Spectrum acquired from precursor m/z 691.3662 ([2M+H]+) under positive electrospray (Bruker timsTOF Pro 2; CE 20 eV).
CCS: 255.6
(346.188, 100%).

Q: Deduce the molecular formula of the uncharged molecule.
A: C17H23N5O3
Q: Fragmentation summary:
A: 346.188 C17H24N5O3+
Q: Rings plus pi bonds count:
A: 9
